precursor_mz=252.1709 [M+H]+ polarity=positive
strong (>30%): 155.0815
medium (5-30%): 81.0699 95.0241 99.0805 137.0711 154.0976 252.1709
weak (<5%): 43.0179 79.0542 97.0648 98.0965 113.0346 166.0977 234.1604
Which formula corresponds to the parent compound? C13H21N3O2. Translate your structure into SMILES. CC(C)n1ccc(C(=O)NCC2CCCCO2)n1. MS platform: Orbitrap ID-X. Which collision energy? NCE 30.
